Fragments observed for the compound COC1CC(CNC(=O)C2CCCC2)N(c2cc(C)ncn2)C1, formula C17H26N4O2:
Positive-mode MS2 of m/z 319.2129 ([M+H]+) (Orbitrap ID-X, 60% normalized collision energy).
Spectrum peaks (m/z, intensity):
69.0695	83	C5H9+
82.0647	42	C5H8N+
110.0708	19	C5H8N3+
122.0710	15	C6H8N3+
134.0708	36	C7H8N3+
151.0738	15	C7H9N3O+
166.0969	17	C8H12N3O+
174.1024	100	C10H12N3+
206.1286	46	C11H16N3O+
